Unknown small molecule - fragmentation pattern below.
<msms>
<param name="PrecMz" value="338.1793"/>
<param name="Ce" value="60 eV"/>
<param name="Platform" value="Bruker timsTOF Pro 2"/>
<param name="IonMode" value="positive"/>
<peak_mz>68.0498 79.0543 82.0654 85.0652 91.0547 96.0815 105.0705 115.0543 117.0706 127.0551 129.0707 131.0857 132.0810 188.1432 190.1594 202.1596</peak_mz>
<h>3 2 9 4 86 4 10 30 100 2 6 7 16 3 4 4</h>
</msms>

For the [M+H]+ case the neutral comes to 338.1793 - 1.0073 = 337.1720 Da.
Entry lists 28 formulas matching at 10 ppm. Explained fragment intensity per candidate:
C18H25ClFN3 -0.2 ppm, 100%
C18H27NO3S +2.5 ppm, 100%
C19H20FN5 +5.2 ppm, 100%
C15H23N5O4 -8.8 ppm, 100%
Fragment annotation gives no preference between C18H27NO3S and C19H20FN5; C18H27NO3S is the formula (+2.5 ppm, RDBE 6).
Diagnostic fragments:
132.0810 C9H10N+, loss of C9H18O3S
117.0706 C9H9+, loss of C9H19NO3S
115.0543 C9H7+, loss of C9H21NO3S
105.0705 C8H9+, loss of C10H19NO3S
91.0547 C7H7+, loss of C11H21NO3S; benzyl/tropylium
Which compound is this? 3-ethyl-1-(oxane-4-sulfonyl)-4-phenylpiperidine, C18H27NO3S, SMILES CCC1CN(S(=O)(=O)C2CCOCC2)CCC1c1ccccc1.
Positional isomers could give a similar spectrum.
